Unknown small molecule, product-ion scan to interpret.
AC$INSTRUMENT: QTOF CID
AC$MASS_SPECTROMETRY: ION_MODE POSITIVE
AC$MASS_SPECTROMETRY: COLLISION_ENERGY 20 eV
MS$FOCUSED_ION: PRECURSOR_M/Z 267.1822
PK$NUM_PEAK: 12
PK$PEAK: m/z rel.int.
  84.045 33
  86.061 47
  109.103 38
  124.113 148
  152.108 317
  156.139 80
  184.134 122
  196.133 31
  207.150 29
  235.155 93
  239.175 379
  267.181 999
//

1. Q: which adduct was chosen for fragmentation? [M+H]+
2. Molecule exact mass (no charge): 266.1743
3. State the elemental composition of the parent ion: C13H23N4O2+
4. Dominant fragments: 235.155 C12H19N4O+; 184.134 C10H18NO2+; 156.139 C9H18NO+; 152.108 C9H14NO+; 124.113 C8H14N+
5. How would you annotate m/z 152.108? C9H14NO+
6. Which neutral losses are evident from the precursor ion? CH4O (methanol) to 235.155
7. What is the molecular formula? C13H22N4O2
8. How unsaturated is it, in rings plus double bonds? 5
9. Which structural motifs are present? amide; methoxy
10. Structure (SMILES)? COCCC1CCCCN(C(=O)c2cnnn2C)C1
11. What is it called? 3-(2-methoxyethyl)-1-(1-methyl-1H-1,2,3-triazole-5-carbonyl)azepane
